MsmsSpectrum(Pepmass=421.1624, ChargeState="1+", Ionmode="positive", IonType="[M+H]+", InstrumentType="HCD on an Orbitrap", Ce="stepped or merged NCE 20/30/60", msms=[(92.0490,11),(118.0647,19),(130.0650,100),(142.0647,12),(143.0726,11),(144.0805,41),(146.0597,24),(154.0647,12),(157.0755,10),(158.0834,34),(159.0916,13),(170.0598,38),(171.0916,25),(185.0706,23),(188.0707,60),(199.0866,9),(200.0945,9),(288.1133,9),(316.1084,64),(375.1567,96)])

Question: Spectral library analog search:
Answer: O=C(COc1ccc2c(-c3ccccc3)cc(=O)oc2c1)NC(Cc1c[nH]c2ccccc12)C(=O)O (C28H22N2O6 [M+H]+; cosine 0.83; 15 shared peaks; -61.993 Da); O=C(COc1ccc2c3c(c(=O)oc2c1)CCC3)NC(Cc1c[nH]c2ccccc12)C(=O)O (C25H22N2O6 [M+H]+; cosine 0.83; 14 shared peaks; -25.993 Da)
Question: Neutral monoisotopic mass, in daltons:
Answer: 420.1546
Question: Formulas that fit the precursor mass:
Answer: C10H22F6N6O5 (-1.1 ppm), C21H20N6O4 (+1.2 ppm), C18H32ClF3OS2 (+3.8 ppm); 96 CHNOPSFCl formulas within 5 ppm
Question: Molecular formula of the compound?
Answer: C21H20N6O4
Question: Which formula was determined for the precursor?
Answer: C21H21N6O4+
Question: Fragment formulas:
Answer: 375.1567 C20H19N6O2+; 188.0707 C11H10NO2+; 185.0706 C11H9N2O+; 171.0916 C11H11N2+; 170.0598 C11H8NO+; 158.0834 C10H10N2+; 144.0805 C10H10N+; 130.0650 C9H8N+
Question: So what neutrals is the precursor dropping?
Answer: CH2O2 (formic acid (or H2O + CO)) to 375.1567
Question: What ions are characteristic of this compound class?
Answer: 159.0916 = tryptophan immonium, 130.0650 = indolylmethyl (quinolinium)
Question: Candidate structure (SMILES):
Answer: Cn1nnc(-c2ccc(OCC(=O)NC(Cc3c[nH]c4ccccc34)C(=O)O)cc2)n1
